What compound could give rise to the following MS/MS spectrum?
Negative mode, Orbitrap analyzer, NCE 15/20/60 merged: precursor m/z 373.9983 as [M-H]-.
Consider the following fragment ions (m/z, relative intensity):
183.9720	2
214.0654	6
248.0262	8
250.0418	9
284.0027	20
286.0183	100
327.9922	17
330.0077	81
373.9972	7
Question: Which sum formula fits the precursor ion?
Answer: C18H10Cl2NO4-
Question: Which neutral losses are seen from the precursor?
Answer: CO2 (carbon dioxide) to 330.0077
Question: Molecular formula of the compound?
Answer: C18H11Cl2NO4
Question: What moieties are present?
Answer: carboxylic acid; benzene ring; indole; aryl chloride
Question: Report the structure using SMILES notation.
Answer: O=C(O)C(=Cc1c(C(=O)O)[nH]c2cc(Cl)cc(Cl)c12)c1ccccc1
